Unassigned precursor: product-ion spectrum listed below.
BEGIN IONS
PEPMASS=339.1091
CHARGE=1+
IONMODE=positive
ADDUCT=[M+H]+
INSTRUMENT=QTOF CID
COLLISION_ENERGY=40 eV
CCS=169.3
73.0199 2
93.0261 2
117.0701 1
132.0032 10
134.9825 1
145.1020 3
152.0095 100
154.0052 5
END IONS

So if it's [M+H]+, the molecule itself is 339.1091 - 1.0073 = 338.1018 Da.
85 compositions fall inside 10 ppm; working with C15H16F2N4OS (+1.6 ppm; RDBE 9).
Identify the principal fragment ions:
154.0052 C5H4N3OS+, loss of C10H13F2N
152.0095 C3H4F2N3S+, loss of C12H13NO
Substructure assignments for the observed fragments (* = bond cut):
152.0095 *Nc1nnc(C(F)F)s1
Compound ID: 3-[5-(difluoromethyl)-1,3,4-thiadiazol-2-yl]-1-[(1,2,3,4-tetrahydronaphthalen-1-yl)methyl]urea; molecular formula C15H16F2N4OS; SMILES O=C(NCC1CCCc2ccccc21)Nc1nnc(C(F)F)s1
